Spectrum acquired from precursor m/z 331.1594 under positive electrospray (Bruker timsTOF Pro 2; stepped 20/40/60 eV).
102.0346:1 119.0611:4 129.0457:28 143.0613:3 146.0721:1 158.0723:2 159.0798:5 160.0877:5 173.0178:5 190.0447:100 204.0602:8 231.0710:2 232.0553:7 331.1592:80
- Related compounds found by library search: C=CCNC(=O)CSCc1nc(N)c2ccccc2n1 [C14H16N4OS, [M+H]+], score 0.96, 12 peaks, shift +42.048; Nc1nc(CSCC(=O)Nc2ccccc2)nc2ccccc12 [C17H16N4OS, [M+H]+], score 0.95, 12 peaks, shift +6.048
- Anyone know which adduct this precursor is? [M+H]+
- Which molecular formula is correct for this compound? C17H22N4OS
- Write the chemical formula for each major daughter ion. 232.0553 C11H10N3OS+, 204.0602 C10H10N3S+, 190.0447 C9H8N3S+, 173.0178 C9H5N2S+, 160.0877 C9H10N3+, 129.0457 C8H5N2+
- Structure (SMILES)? Nc1nc(CSCC(=O)NC2CCCCC2)nc2ccccc12
